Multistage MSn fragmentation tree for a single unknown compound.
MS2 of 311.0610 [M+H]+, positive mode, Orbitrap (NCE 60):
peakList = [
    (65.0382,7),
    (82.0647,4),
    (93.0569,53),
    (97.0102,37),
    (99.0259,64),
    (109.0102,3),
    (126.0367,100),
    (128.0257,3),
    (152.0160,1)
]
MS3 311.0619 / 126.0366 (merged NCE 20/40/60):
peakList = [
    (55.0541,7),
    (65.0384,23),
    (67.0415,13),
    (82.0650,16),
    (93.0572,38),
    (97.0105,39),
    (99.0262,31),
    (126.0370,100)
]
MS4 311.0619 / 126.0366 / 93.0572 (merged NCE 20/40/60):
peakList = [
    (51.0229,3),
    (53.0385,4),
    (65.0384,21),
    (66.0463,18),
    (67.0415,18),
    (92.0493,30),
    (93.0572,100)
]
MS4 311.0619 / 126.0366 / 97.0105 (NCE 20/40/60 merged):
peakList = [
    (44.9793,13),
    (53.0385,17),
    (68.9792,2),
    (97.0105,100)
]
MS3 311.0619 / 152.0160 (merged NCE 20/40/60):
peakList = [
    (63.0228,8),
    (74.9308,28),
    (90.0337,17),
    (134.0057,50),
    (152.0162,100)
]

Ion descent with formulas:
C14H16ClN2O2S+, minus C8H8ClNO2 gives C6H8NS+, minus HS gives C6H7N+
C14H16ClN2O2S+, minus C8H8ClNO2 gives C6H8NS+, minus CH3N gives C5H5S+
C14H16ClN2O2S+, minus C7H10ClNO gives C7H6NOS+
Question: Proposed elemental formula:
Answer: C14H15ClN2O2S
Question: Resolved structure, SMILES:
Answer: COC(CNC(=O)Nc1ccccc1Cl)c1ccsc1
